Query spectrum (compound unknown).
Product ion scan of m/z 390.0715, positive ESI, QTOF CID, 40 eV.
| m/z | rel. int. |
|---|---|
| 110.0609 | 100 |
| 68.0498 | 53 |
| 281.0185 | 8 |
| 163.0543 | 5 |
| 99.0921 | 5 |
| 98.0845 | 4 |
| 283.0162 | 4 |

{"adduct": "[M+H]+", "formula": "C15H20ClN3O3S2", "smiles": "Cc1noc(C)c1CN1CCCN(S(=O)(=O)c2ccc(Cl)s2)CC1"}
